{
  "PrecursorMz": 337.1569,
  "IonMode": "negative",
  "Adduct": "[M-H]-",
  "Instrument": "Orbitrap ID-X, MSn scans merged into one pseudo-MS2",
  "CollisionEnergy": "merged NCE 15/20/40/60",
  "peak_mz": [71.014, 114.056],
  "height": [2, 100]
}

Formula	C17H23FN2O4
Smiles	CC(C)CCOc1ccc(NC(=O)N2CCC(C(=O)O)C2)cc1F
